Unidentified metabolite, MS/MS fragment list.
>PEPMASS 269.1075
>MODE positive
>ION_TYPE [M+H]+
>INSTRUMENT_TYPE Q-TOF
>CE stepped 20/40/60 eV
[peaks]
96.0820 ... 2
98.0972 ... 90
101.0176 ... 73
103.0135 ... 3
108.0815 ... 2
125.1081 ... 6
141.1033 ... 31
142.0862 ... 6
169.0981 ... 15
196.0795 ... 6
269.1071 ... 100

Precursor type [M+H]+; M(neutral) = 269.1075 - 1.0073 = 268.1002 Da.
23 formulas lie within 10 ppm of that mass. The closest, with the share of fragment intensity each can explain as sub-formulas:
C8H17FN4O3S -1.2 ppm, 96%
C9H21N2O3PS -3.1 ppm, 94%
C11H16N4O2S +3.1 ppm, 99%
C10H21ClN2O2S -3.7 ppm, 86%
C8H20N4O2S2 -9.5 ppm, 89%
The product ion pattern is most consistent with C11H16N4O2S (mass error +3.1 ppm, RDBE 6).
Fragment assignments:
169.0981 C8H13N2O2+, loss of C3H4N2S
141.1033 C7H13N2O+, loss of C4H4N2OS
125.1081 C7H13N2+, loss of C4H4N2O2S
101.0176 C3H5N2S+, loss of C8H12N2O2
98.0972 C6H12N+, loss of C5H5N3O2S
Fragment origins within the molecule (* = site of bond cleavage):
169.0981 *C(=O)N1CCC(C)CC1C(N)=O
141.1033 *N1CCC(C)CC1C(N)=O
101.0176 *c1snnc1C
98.0972 *C1CC(C)CCN1*
The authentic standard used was 4-methyl-1-(4-methyl-1,2,3-thiadiazole-5-carbonyl)piperidine-2-carboxamide, C11H16N4O2S, SMILES C1CC(C)CC(C(N)=O)N1C(=O)c1snnc1C.
